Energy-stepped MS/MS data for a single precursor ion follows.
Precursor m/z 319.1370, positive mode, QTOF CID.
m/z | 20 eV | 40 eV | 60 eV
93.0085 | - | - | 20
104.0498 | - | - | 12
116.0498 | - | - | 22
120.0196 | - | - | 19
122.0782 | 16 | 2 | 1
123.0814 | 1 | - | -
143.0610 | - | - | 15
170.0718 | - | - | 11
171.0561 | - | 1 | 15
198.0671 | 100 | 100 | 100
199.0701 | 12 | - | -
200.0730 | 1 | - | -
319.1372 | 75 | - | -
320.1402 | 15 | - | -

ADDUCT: [M+H]+
FORMULA: C16H16F2N4O
SMILES: O=C(Nc1cnc(-c2ccccc2)nc1)N1CCCC1C(F)F
